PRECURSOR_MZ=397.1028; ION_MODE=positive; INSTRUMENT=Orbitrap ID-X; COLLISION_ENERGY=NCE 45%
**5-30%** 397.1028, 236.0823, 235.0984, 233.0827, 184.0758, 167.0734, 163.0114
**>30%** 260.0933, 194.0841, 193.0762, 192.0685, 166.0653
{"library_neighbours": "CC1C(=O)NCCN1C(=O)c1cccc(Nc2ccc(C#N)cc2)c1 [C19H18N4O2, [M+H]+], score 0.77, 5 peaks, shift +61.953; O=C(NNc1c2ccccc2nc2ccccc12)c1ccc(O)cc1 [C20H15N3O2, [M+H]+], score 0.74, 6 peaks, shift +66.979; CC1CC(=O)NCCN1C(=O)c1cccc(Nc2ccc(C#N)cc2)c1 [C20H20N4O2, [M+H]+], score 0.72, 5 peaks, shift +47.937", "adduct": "[M+H]+", "neutral_mass": "396.0946", "candidate_formulas": "C15H22ClF5O2S (+1.5 ppm), C19H11F3N6O (+2.2 ppm), C20H19ClF2O4 (+3.9 ppm), C9H17F5N8S2 (+4.4 ppm); 107 CHNOPSFCl formulas within 5 ppm", "formula": "C19H11F3N6O", "fragments": "193.0762 C13H9N2+", "smiles": "FC(F)(F)c1cc(Oc2ccc(-n3ncc4ccccc43)cc2)n2ncnc2n1"}
